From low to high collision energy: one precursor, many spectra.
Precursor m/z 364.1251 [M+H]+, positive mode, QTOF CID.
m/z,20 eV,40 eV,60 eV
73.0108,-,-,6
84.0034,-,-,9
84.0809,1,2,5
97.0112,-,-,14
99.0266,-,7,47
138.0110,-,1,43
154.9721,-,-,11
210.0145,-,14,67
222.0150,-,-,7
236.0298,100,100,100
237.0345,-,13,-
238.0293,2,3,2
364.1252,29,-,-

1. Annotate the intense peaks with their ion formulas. 236.0298 C12H11ClNS+; 210.0145 C10H9ClNS+
2. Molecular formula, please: C18H22ClN3OS
3. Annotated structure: Cc1nc(-c2ccc(Cl)cc2)sc1C(C)NC(=O)CNCC1CC1
